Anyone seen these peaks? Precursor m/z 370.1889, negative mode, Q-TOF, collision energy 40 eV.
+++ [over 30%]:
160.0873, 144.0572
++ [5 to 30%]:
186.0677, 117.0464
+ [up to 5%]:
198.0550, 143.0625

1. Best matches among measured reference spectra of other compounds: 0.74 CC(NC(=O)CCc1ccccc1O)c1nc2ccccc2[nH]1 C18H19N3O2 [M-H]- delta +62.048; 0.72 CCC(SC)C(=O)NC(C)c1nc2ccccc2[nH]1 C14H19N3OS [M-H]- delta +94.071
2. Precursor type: [M+HCOO]-
3. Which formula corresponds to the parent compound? C18H23N5O
4. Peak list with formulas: 186.0677 C10H8N3O-, 160.0873 C9H10N3-, 144.0572 C8H6N3-, 143.0625 C9H7N2-
5. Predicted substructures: urea, benzene ring
6. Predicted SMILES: CC(NC(=O)NC(C1CC1)C1CC1)c1cccc(-n2cncn2)c1
